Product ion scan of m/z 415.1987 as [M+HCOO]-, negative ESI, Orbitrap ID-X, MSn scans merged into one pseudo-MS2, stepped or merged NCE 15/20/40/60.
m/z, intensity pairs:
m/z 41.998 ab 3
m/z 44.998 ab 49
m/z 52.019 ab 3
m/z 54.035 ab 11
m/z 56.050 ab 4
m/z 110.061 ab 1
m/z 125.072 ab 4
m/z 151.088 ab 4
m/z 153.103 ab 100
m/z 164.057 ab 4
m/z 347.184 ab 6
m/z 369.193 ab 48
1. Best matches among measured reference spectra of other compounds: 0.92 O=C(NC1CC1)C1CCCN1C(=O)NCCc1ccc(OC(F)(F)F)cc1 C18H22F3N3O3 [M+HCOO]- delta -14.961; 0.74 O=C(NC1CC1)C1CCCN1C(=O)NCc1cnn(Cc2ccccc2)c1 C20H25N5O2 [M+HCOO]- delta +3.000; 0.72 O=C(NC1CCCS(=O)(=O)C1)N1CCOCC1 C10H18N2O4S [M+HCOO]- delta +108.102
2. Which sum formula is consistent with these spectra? C20H26N4O3
3. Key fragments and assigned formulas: 369.193 C20H25N4O3-; 153.103 C8H13N2O-; 125.072 C6H9N2O-; 56.050 C3H6N-; 54.035 C3H4N-
4. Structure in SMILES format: O=C(NC1CC1)C1CCCN1C(=O)NCc1ccc(N2CCCC2=O)cc1
